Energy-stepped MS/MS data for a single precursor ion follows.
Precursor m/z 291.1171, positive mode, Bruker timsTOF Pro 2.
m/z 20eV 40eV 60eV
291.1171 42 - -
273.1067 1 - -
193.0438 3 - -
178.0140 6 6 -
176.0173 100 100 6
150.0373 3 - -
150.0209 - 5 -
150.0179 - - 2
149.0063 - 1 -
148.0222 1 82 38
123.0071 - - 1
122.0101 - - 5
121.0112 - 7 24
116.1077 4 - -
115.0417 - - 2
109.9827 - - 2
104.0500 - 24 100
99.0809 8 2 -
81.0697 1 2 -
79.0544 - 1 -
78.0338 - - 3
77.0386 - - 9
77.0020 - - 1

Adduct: [M+H]+
Formula: C15H18N2O2S
Smiles: CC(NC(=O)c1sccc1-n1cccc1)C1CCCO1
